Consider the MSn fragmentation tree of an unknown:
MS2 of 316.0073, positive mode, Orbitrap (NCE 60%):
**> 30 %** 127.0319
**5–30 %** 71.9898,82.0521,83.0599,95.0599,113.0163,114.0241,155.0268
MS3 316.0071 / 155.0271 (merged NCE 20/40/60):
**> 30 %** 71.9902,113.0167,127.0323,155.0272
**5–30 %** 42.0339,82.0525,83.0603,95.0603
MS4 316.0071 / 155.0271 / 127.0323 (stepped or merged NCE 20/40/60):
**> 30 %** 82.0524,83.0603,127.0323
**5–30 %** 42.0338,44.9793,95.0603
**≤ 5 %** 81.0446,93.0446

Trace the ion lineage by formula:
C12H12Cl2N3OS+, minus C6H5Cl2N gives C6H7N2OS+, minus CO gives C5H7N2S+
adduct	[M+H]+
formula	C12H11Cl2N3OS
smiles	Cn1ccnc1SCC(=O)Nc1cc(Cl)cc(Cl)c1
